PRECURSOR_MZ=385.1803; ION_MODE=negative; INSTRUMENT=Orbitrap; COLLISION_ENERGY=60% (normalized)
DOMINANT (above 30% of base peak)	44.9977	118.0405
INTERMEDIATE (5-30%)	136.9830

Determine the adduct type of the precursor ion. [M+Cl]-
Formula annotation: C21H26N4O
Elemental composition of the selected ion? C21H26ClN4O-
What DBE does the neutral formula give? 11
Functional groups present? urea, benzene ring, imidazole
Structure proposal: O=C(NC1CCc2nc[nH]c2C1)NC1C2CCC1Cc1ccccc1C2
